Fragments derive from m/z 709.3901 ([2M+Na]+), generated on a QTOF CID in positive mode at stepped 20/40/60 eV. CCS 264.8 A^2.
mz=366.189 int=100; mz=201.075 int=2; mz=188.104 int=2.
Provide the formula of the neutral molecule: C18H25N5O2. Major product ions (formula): 366.189 C18H25N5NaO2+. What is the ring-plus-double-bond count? 9. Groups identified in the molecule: urea; benzene ring. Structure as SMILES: Cc1nc2n(n1)CCCC2NC(=O)NC(C)C(C)Oc1ccccc1.
